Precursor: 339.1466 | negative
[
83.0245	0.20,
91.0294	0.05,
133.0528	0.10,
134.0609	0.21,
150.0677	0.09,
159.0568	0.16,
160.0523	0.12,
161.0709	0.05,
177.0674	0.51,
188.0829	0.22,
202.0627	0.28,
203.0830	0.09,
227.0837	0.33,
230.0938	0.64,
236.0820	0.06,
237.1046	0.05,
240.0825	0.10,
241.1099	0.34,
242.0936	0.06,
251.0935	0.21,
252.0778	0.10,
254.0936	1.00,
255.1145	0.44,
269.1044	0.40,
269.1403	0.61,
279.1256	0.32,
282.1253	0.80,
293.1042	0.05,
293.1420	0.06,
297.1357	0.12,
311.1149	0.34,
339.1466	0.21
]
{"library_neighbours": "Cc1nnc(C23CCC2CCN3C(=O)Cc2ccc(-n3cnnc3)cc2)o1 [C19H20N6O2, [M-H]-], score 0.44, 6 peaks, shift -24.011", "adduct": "[M-H]-", "neutral_mass": "340.1535", "candidate_formulas": "C18H20N4O3 (+1.0 ppm), C16H25N2O4P (-3.9 ppm), C8H21ClF4N8 (+7.3 ppm); 51 CHNOPSFCl formulas within 10 ppm", "formula": "C18H20N4O3", "fragments": "311.1149 C16H15N4O3-, 279.1256 C16H15N4O-, 269.1403 C15H17N4O-, 269.1044 C14H13N4O2-, 255.1145 C15H15N2O2-, 241.1099 C13H13N4O-, 227.0837 C13H11N2O2-, 177.0674 C9H9N2O2-", "groups": "amide; pyridine; pyrrolidine", "smiles": "c1(C2CC2)ccc(C(=O)N2CCC3CCC32c2nnc(C)o2)c(O)n1", "instrument": "Bruker timsTOF Pro 2", "collision_energy": "40 eV", "ccs": "187.8"}
